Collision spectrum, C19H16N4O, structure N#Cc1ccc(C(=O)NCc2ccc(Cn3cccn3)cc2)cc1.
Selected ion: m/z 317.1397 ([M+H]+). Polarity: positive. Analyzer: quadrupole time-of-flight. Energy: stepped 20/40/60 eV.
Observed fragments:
S (30-100%): 102.0345,130.0296,249.1030
W (0-5%): 75.0232,116.0501,119.0739
Collision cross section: 180.2
